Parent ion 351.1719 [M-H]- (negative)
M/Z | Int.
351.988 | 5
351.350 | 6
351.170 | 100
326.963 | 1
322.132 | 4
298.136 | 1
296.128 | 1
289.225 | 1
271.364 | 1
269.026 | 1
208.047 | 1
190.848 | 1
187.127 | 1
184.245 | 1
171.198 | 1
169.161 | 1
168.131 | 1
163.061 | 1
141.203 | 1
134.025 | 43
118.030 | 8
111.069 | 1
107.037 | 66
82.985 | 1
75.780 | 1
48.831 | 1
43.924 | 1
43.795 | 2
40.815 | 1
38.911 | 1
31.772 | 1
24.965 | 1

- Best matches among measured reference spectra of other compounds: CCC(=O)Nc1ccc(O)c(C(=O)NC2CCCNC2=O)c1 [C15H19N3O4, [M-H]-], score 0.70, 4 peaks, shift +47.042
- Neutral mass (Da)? 352.1787
- Which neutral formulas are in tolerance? C13H26ClFN6O2 (+0.6 ppm), C21H24N2O3 (+1.4 ppm), C11H25ClF4N6 (+7.5 ppm); 48 CHNOPSFCl formulas within 10 ppm
- Suggest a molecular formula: C21H24N2O3
- SMILES: CCOc1ccc(NC(=O)CNC(=O)c2ccc(C3CCC3)cc2)cc1
- Instrument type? Bruker timsTOF Pro 2
- CE: stepped 20/40/60 eV
- CCS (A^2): 212.4
